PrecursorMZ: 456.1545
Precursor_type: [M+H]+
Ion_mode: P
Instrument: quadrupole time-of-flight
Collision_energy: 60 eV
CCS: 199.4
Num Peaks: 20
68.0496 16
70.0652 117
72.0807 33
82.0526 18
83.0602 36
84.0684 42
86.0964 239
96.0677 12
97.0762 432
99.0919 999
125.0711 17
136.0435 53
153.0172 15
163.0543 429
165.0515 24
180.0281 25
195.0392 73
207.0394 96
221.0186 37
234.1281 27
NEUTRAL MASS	455.1461
FORMULA	C19H26FN5O3S2
FRAGMENTS	207.0394 C10H8FN2S+, 195.0392 C9H8FN2S+, 136.0435 C4H10NO2S+, 99.0919 C5H11N2+, 97.0762 C5H9N2+, 86.0964 C5H12N+, 84.0684 C4H8N2+, 70.0652 C4H8N+
RDBE	9
GROUPS	amide; tertiary amine; sulfonamide; benzene ring; piperazine; thiazole; aryl fluoride
NAME	2-[4-(diethylsulfamoyl)piperazin-1-yl]-N-[4-(4-fluorophenyl)-1,3-thiazol-2-yl]acetamide
SMILES	CCN(CC)S(=O)(=O)N1CCN(CC(=O)Nc2nc(-c3ccc(F)cc3)cs2)CC1
